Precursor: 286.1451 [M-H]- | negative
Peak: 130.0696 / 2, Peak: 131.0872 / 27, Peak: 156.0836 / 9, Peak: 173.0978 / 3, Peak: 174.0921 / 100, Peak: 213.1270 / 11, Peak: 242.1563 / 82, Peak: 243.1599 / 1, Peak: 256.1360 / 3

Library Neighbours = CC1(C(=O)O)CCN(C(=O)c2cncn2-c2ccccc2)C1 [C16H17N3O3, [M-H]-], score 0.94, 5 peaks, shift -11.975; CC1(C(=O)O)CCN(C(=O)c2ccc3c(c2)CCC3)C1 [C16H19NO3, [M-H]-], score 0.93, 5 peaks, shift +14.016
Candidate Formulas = C17H21NO3 (+0.8 ppm), C15H23F2NS (+1.6 ppm), C12H21F4NO2 (+5.3 ppm), C7H22FN7O2S (-5.6 ppm), C10H18FN7O2 (+6.2 ppm); 16 CHNOPSFCl formulas within 10 ppm
Formula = C17H21NO3
Groups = carboxylic acid, amide, benzene ring, pyrrolidine
Name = 3-methyl-1-(5,6,7,8-tetrahydronaphthalene-2-carbonyl)pyrrolidine-3-carboxylic acid
Smiles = CC1(C(=O)O)CCN(C(=O)c2ccc3c(c2)CCCC3)C1
Instrument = Bruker timsTOF Pro 2
Collision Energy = 40 eV
Ccs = 179.2
